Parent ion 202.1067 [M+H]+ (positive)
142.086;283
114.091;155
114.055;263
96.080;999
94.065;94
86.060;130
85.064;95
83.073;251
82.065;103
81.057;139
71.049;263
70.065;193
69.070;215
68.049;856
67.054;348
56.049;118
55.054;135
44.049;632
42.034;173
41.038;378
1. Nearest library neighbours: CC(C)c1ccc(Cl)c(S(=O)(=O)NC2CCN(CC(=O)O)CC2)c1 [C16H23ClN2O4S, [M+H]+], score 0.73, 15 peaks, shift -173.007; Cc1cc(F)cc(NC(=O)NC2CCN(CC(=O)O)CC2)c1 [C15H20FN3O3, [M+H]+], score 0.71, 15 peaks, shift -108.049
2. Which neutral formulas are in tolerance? C10H16FNS (+3.4 ppm), C9H15NO4 (-3.4 ppm)
3. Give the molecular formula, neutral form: C9H15NO4
4. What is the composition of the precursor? C9H16NO4+
5. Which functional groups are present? carboxylic acid, lactam, methoxy
6. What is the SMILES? C1CCCN(CC(=O)O)C(=O)C1OC
7. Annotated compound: 2-(3-methoxy-2-oxoazepan-1-yl)acetic acid
8. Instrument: Orbitrap ID-X
9. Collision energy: NCE 60%
